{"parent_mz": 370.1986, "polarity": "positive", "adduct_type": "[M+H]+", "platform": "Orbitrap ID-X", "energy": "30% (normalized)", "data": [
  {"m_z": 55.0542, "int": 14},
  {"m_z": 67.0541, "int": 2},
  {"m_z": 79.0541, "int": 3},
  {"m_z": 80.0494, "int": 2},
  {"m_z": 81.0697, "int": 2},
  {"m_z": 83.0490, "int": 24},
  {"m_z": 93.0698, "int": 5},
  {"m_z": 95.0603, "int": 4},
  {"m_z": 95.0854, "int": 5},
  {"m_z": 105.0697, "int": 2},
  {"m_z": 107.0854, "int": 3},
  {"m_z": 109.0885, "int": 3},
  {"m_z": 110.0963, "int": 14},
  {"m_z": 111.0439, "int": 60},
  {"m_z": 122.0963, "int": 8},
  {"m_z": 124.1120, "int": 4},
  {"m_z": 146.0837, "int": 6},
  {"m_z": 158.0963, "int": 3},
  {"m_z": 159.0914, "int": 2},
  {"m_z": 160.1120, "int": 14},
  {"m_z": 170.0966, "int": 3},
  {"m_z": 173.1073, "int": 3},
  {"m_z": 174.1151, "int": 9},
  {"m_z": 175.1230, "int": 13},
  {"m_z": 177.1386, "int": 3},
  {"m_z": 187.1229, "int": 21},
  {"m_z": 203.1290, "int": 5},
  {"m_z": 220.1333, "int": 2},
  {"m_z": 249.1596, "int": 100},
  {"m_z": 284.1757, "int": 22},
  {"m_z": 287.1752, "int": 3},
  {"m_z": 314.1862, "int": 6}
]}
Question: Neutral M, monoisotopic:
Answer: 369.1913
Question: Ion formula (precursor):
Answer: C18H24N7O2+
Question: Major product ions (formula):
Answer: 249.1596 C14H21N2O2+, 111.0439 C6H7O2+, 83.0490 C5H7O+
Question: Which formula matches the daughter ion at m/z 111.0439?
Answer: C6H7O2+
Question: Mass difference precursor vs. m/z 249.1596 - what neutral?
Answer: C4H3N5
Question: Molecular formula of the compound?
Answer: C18H23N7O2
Question: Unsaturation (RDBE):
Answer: 11
Question: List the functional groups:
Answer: amide; aniline nitrogen; pyrrolidine
Question: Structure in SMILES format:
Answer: O=C(NCC12CCCC1CN(c1ccc3nnnn3n1)C2)C1=CCOCC1
